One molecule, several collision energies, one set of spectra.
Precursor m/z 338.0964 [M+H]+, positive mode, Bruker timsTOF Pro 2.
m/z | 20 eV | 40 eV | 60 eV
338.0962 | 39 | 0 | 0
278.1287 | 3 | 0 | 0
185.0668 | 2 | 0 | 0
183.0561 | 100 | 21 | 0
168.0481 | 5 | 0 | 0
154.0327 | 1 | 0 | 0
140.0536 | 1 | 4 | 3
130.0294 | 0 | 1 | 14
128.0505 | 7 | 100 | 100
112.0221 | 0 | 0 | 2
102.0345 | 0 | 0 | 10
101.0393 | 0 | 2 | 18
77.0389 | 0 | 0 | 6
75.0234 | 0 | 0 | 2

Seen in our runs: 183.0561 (C11H7N2O+) tops the low-energy scan, 128.0505 (C9H6N+) tops the high-energy scan.
formula	C18H15N3O2S
smiles	N#Cc1ccc(-c2cnc(Cn3c4c(sc3=O)CCCC4)o2)cc1
name	4-{2-[(2-oxo-2,3,4,5,6,7-hexahydro-1,3-benzothiazol-3-yl)methyl]-1,3-oxazol-5-yl}benzonitrile
